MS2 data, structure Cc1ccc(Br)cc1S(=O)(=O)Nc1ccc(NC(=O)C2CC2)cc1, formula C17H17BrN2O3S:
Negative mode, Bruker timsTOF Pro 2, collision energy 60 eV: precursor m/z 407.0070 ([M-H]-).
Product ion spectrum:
- BIG PEAKS [> 30 %]: 78.919 [Br-],175.089 [C10H11N2O-]
- MID-SIZE PEAKS [5–30 %]: 133.040 [C7H5N2O-],174.081 [C10H10N2O-],216.912,232.925,232.931 [C7H6BrO2S-]
- SMALL PEAKS [≤ 5 %]: 107.051,147.069 [C9H9NO-],173.069,214.917 [C7H4BrOS-]
Collision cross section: 187.3
